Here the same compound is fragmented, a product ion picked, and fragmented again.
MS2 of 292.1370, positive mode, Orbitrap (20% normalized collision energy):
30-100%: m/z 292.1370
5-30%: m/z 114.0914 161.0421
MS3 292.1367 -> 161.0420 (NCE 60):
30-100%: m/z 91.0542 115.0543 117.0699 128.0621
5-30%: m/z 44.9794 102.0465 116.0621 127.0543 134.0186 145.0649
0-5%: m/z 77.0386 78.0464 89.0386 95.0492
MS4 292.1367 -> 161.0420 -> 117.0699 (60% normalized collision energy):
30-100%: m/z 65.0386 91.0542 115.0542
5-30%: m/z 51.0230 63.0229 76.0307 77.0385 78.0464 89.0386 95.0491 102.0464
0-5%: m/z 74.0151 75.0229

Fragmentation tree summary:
C16H22NO2S+ -(C6H13NO2)-> C10H9S+ -(CS)-> C9H9+
Question: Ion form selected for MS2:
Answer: [M+H]+
Question: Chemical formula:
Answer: C16H21NO2S
Question: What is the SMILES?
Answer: OC1CN(CCCOCCc2ccc3sccc3c2)C1
Question: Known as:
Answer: Edonerpic
